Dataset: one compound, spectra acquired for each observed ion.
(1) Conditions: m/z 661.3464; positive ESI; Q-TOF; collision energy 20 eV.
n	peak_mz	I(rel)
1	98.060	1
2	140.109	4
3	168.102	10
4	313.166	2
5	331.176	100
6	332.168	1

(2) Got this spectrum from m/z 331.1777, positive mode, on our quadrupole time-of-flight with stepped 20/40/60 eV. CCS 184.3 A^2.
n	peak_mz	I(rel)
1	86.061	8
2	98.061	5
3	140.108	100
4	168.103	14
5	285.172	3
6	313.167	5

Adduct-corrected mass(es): 330.1696 from 661.3464 as [2M+H]+; 330.1704 from 331.1777 as [M+H]+.
{"formula": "C17H22N4O3", "fragments": "from the [M+H]+ precursor, 313.167 C17H21N4O2+; 168.103 C9H14NO2+; 140.108 C8H14NO+; 98.061 C5H8NO+; 86.061 C4H8NO+", "name": "3-methyl-N-[3-(5-methylfuran-2-yl)-1H-pyrazol-5-yl]-2-(2-oxopyrrolidin-1-yl)butanamide", "smiles": "Cc1ccc(-c2cc(NC(=O)C(C(C)C)N3CCCC3=O)[nH]n2)o1"}
